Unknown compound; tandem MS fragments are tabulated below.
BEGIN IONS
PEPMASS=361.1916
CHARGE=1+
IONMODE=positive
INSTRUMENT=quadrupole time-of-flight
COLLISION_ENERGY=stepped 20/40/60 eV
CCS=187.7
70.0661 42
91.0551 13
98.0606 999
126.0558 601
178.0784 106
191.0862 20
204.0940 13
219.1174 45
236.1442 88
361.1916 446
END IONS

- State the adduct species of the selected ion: [M+H]+
- Neutral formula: C23H24N2O2
- What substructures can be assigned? amide; lactam; benzene ring
- Inferred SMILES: O=C(CN1CCCC1=O)NCC1CC2c3ccccc3C1c1ccccc12
